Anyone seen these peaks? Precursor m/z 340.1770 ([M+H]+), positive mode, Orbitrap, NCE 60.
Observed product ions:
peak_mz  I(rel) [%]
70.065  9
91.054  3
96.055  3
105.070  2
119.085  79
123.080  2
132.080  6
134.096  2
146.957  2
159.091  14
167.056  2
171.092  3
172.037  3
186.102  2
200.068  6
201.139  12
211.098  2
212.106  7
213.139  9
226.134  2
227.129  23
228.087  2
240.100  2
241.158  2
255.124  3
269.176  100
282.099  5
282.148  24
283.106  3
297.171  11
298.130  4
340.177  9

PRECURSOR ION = C18H22N5O2+
FORMULA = C18H21N5O2
GROUPS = aniline nitrogen; benzene ring; imidazole; pyrimidine
SMILES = Cc1cc(C)cc(N2CC(C)Cn3c2nc2c3c(=O)[nH]c(=O)n2C)c1
